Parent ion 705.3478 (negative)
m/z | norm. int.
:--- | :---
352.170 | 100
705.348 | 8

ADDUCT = [2M-H]-
FORMULA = C17H27N3O3S
FRAGMENTS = 352.170 C17H26N3O3S-
INSTRUMENT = Bruker timsTOF Pro 2
COLLISION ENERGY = 20 eV
CCS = 261.6
